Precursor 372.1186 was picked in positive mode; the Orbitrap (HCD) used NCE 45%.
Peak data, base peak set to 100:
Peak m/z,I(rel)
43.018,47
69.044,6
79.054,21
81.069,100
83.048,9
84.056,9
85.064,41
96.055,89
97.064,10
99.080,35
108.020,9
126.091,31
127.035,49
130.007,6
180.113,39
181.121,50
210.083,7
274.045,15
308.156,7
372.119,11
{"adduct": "[M+H]+", "formula": "C16H19F2N3O3S", "smiles": "O=S(=O)(Cc1cc(F)ccc1F)Nc1cnn(CC2CCCCO2)c1"}
